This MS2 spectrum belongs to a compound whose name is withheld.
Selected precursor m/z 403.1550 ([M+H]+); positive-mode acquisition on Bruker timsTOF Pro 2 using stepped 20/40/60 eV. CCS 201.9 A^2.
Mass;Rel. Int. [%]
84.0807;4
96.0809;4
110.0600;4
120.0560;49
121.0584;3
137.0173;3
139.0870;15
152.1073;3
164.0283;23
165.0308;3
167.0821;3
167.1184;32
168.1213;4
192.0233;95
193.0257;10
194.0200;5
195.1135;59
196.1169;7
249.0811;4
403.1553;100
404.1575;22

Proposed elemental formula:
C18H22N6O3S
Report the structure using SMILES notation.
C(CCNC(=O)c1csc(-c2cnn(C)c2)n1)N1C(=O)NC2(CCCC2)C1=O
